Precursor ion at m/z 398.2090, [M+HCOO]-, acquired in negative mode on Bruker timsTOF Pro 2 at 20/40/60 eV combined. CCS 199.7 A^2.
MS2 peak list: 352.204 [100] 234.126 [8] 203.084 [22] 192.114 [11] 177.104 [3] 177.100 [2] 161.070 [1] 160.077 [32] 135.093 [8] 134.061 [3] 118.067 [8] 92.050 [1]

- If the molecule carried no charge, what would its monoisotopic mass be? 353.2103
- Which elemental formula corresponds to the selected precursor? C22H28N3O4-
- Assigned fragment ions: 352.204 C21H26N3O2-; 203.084 C11H11N2O2-; 160.077 C10H10NO-
- Which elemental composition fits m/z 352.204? C21H26N3O2-
- List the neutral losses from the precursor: CH2O2 (formic acid from the adduct) to 352.204
- Predicted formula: C21H27N3O2
- Equivalents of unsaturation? 10
- What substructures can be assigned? amide; urea; benzene ring
- State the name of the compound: N-{3-[1-({methyl[1-(4-methylphenyl)ethyl]carbamoyl}amino)ethyl]phenyl}acetamide
- Can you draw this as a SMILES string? CC(=O)Nc1cccc(C(C)NC(=O)N(C)C(C)c2ccc(C)cc2)c1
